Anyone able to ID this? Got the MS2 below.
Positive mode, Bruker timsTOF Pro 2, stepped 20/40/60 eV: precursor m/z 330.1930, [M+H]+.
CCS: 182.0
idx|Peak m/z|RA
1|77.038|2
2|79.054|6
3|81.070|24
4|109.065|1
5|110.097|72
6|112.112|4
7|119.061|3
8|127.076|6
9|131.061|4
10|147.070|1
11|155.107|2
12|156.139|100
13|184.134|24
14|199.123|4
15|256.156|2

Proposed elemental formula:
C17H23N5O2
Inferred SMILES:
CCOC(=O)C1(NCc2nnnn2-c2ccccc2)CCCCC1
